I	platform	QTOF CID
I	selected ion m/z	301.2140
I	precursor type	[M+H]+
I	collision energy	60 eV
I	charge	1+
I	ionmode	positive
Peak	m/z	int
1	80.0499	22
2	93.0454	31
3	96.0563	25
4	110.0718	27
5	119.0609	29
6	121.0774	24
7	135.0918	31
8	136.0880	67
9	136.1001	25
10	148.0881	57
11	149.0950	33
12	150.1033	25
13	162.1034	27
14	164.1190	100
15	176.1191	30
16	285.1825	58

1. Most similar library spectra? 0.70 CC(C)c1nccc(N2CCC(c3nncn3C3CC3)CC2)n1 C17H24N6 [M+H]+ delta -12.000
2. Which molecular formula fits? C16H24N6
3. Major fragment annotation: 285.1825 C15H21N6+; 164.1190 C9H14N3+; 149.0950 C8H11N3+; 148.0881 C8H10N3+; 136.0880 C7H10N3+
4. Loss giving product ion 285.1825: CH4
5. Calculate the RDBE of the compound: 8
6. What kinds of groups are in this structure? piperidine; pyrazole; pyrimidine
7. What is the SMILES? Cc1cc(N2CCC(c3cc(N)[nH]n3)CC2)nc(C(C)C)n1
